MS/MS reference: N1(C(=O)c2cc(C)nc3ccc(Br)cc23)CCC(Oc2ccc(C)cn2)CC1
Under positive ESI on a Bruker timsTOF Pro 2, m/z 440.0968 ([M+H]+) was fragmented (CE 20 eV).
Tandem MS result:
[110.061]=377 "C6H8NO+" | [247.970]=125 "C11H7BrNO+" | [251.118]=241 "C16H15N2O+" | [288.997]=399 "C13H10BrN2O+" | [331.044]=731 "C16H16BrN2O+" | [440.098]=999 "C22H23BrN3O2+".
